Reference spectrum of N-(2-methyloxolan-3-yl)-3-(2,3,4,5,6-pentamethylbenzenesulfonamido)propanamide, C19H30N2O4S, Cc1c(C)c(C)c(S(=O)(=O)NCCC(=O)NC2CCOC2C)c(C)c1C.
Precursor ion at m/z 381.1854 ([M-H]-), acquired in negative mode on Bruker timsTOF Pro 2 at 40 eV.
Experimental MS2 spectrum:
strong (>30%): 226.0911 142.0874 112.0773
medium (5-30%): 381.1852 98.0612 78.9728 71.0502
weak (<5%): 211.0791
Collision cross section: 195.5
